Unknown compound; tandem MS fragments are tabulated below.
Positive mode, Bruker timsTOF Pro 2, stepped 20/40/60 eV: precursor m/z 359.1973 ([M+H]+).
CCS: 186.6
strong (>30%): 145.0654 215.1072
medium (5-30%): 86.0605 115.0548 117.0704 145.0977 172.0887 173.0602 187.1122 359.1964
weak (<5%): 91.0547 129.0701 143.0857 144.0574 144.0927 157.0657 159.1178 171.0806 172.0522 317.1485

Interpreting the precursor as [M+H]+ gives M = 359.1973 - 1.0073, i.e. 358.1900 Da.
Considering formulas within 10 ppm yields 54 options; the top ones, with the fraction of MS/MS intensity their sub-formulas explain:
C11H28FN6O4P +1.8 ppm, 77%
C20H26N2O4 +2.1 ppm, 98%
C13H23FN8O3 +6.4 ppm, 89%
Note: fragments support C20H26N2O4 best. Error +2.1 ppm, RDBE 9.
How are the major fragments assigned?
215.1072 C14H15O2+, loss of C6H12N2O2
187.1122 C13H15O+, loss of C7H12N2O3
173.0602 C11H9O2+, loss of C9H18N2O2
172.0887 C12H12O+, loss of C8H15N2O3
145.0977 C6H13N2O2+, loss of C14H14O2
145.0654 C10H9O+, loss of C10H18N2O3
117.0704 C9H9+, loss of C11H18N2O4
Matched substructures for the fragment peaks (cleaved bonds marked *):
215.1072 *C(=O)Cc1coc2cc(C)c(C(C)C)cc12
187.1122 *Cc1coc2cc(C)c(C(C)C)cc12
173.0602 *C(=O)Cc1coc2cc(C)c(*)cc12
172.0887 *c1coc2cc(C)c(C(C)C)cc12
Spectrum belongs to N-methyl-4-{2-[6-methyl-5-(propan-2-yl)-1-benzofuran-3-yl]acetyl}morpholine-2-carboxamide (C20H26N2O4); structure given as CNC(=O)C1CN(C(=O)Cc2coc3cc(C)c(C(C)C)cc23)CCO1.
